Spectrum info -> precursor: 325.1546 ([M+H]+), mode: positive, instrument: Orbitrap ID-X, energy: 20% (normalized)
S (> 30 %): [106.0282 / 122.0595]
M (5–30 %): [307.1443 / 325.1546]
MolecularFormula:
C19H20N2O3
What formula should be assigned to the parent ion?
C19H21N2O3+
Main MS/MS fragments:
307.1443 C19H19N2O2+; 122.0595 C7H8NO+; 106.0282 C6H4NO+
Substructure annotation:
lactam; ketone; alcohol; benzene ring; pyridine
Proposed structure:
CCCCN1C(=O)C(O)(CC(=O)c2cccnc2)c2ccccc21
